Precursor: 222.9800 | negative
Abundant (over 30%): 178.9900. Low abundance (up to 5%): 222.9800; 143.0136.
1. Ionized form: [M-H]-
2. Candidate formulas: C10H5ClO4 (-1.6 ppm), C5H6Cl2N4O2 (+2.2 ppm), C9H5FN2S2 (-2.4 ppm), C5H2F2N2O6 (-3.6 ppm); 10 CHNOPSFCl formulas within 5 ppm
3. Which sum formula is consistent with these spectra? C10H5ClO4
4. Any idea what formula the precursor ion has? C10H4ClO4-
5. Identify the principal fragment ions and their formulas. 178.9900 C9H4ClO2-
6. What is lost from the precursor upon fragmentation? CO2 (carbon dioxide) to 178.9900
7. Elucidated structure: O=C(O)c1cc(=O)c2cc(Cl)ccc2o1
8. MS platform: Orbitrap ID-X
9. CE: 20% (normalized)
